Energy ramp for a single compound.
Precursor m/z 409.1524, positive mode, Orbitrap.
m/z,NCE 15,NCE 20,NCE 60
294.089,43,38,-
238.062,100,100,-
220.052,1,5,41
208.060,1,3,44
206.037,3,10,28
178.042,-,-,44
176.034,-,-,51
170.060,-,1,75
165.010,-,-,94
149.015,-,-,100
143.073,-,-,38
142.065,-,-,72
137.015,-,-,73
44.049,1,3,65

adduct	[M+H]+
fragments	294.089 C15H17ClNO3+, 238.062 C12H13ClNO2+, 220.052 C12H11ClNO+, 208.060 C10H10NO4+, 206.037 C11H9ClNO+, 178.042 C10H9ClN+, 170.060 C11H8NO+, 143.073 C10H9N+
formula	C20H25ClN2O5
smiles	CCOC(=O)C1=C(COCCN)NC(C)=C(C(=O)OC)C1c1ccccc1Cl
name	Levamlodipine
